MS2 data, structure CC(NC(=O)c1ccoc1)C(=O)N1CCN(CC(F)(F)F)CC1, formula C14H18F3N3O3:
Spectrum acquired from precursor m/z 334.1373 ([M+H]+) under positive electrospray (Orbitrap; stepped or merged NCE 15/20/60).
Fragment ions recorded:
[44.0493, 7] = C2H6N+
[95.0125, 73] = C5H3O2+
[106.0461, 3] = C4H6F2N+
[126.0523, 11] = C4H7F3N+
[138.0548, 17] = C7H8NO2+
[166.0498, 19] = C8H8NO3+
[169.0947, 100] = C6H12F3N2+
